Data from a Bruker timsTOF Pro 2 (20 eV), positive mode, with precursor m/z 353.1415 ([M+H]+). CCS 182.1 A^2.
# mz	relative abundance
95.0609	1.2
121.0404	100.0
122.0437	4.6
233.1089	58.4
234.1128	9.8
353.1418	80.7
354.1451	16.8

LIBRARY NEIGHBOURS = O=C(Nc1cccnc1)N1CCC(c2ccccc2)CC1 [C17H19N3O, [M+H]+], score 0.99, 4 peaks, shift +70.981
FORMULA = C19H17FN4O2
SMILES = O=C(Nc1ccncc1)C1CCOC1c1ccnn1-c1ccc(F)cc1
